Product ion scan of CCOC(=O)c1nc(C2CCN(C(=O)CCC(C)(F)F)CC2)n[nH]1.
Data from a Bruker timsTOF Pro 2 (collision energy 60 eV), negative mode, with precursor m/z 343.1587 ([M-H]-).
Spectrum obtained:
LARGE (> 30 %): [223.1215 166.0624 151.0990 221.1039]
MEDIUM (5–30 %): [179.0691 96.0450 94.0393 66.0095 195.0872 78.0362]
SMALL (≤ 5 %): [138.0329 149.0841 107.0501 194.0932]
